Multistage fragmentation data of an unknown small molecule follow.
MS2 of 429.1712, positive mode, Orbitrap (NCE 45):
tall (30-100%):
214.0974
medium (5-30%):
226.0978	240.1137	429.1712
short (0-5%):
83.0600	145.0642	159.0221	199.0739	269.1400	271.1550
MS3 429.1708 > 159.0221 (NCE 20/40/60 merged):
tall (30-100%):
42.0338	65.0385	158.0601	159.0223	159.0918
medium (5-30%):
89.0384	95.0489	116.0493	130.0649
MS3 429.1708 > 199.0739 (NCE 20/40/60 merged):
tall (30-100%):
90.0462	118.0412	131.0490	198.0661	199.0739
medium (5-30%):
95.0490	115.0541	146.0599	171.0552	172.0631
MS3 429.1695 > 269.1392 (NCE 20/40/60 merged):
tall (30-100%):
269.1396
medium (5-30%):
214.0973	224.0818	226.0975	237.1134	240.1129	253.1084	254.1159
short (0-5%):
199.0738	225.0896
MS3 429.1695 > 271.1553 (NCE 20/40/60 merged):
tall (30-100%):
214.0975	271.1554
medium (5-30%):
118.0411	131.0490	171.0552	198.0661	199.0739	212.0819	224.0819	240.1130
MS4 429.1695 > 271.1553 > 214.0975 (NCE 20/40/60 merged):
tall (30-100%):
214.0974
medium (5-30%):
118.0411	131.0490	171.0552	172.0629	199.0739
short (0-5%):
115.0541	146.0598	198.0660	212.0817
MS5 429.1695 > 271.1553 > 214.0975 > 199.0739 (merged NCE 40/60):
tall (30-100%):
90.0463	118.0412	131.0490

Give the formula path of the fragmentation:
C20H25N6O3S+ -(C15H18N4O)-> C5H7N2O2S+
C20H25N6O3S+ -(C9H16N3O2S)-> C11H9N3O+
C20H25N6O3S+ -(C5H6N2O2S)-> C15H19N4O+ -(C3H7N)-> C12H12N3O+ -(CH3)-> C11H9N3O+
Which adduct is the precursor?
[M+H]+
Deduce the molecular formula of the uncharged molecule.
C20H24N6O3S
Structure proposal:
c1(C)n[nH]c(C)c1S(=O)(=O)N(C)C1CN(c2ccc(-c3ccccc3OC)nn2)C1
